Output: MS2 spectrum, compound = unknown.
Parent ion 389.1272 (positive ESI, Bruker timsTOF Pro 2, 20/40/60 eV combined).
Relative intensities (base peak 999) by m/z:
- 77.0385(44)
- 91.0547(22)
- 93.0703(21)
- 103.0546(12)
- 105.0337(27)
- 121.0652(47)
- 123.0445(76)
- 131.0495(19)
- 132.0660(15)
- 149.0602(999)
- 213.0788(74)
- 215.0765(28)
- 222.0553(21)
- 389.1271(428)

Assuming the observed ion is [M+H]+, M is 389.1272 - 1.0073 = 388.1199 Da.
Accurate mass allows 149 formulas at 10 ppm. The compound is C20H21ClN2O4 (+2.4 ppm, 11 rings plus double bonds).
Subformula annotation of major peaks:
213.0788 C10H14ClN2O+, loss of C10H8O3
149.0602 C9H9O2+, loss of C11H13ClN2O2
123.0445 C7H7O2+, loss of C13H15ClN2O2
121.0652 C8H9O+, loss of C12H13ClN2O3
77.0385 C6H5+, loss of C14H17ClN2O4; phenyl
Interpreted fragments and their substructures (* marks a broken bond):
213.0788 *Nc1cc(Cl)ccc1N1CCOCC1
149.0602 *Cc1ccc2c(c1)OCCO2
Confirmed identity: N-[5-chloro-2-(morpholin-4-yl)phenyl]-2-(2,3-dihydro-1,4-benzodioxin-6-yl)acetamide, C20H21ClN2O4, O=C(Cc1ccc2c(c1)OCCO2)Nc1cc(Cl)ccc1N1CCOCC1
